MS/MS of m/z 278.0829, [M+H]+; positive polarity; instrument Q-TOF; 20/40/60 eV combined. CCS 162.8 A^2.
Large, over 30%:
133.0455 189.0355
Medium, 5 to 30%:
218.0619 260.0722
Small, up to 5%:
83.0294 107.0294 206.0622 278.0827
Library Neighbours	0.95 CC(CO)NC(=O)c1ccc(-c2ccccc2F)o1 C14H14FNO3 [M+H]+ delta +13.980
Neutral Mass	277.0750
Candidate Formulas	C8H18Cl2FN3O2 (-1.4 ppm), C14H12FNO4 (+2.1 ppm), C14H13ClFN3 (-9.3 ppm); 33 CHNOPSFCl formulas within 10 ppm
Formula	C14H12FNO4
Precursor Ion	C14H13FNO4+
Smiles	O=C(O)CCNC(=O)c1ccc(-c2ccc(F)cc2)o1
